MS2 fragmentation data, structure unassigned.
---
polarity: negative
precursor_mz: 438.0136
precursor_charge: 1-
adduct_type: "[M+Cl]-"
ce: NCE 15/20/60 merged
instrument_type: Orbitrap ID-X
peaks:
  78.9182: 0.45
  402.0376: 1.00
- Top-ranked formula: C17H15BrFN5O
- Detected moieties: amide; benzene ring; aryl fluoride; aryl bromide
- Any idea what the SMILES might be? Cc1ccc(NC(=O)c2nnn(Cc3ccc(F)cc3)c2N)c(Br)c1
